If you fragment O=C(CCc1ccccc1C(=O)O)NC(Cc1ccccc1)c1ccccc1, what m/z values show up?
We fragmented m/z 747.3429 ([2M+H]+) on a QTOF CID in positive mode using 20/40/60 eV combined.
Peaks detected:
strong (>30%): 181.1023 [C14H13+] 374.1766 [C24H24NO3+]
medium (5-30%): 176.0715 [C10H10NO2+] 356.1624 [C24H22NO2+]
weak (<5%): 177.0536 [C10H9O3+]
